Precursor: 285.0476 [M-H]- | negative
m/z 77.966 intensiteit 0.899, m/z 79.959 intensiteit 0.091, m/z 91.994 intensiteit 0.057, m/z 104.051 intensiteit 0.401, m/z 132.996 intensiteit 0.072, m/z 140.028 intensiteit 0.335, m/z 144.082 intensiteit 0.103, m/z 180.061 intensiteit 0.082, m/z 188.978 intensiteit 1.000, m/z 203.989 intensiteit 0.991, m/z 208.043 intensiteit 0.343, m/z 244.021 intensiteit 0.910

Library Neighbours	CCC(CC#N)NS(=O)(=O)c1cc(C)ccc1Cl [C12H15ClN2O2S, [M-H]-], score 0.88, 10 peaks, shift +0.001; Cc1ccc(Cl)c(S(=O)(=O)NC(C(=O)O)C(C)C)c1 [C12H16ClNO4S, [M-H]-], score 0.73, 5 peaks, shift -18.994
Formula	C12H15ClN2O2S
Precursor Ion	C12H14ClN2O2S-
Smiles	CCC(CC#N)NS(=O)(=O)c1ccc(C)cc1Cl
Instrument	Bruker timsTOF Pro 2
Collision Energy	40 eV
Ccs	160.5
